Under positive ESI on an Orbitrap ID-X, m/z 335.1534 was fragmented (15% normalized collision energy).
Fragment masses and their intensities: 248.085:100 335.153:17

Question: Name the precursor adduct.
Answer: [M+H]+
Question: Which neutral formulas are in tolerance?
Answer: C16H22N4O2S (-0.7 ppm), C24H18N2 (-2.6 ppm), C11H25F3N4S2 (-3.4 ppm); 26 CHNOPSFCl formulas within 5 ppm
Question: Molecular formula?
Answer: C16H22N4O2S
Question: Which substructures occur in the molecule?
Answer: urea; morpholine; thiophene; pyrazole
Question: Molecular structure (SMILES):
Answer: Cc1nn(CCNC(=O)N2CCOCC2)c(C)c1-c1ccsc1
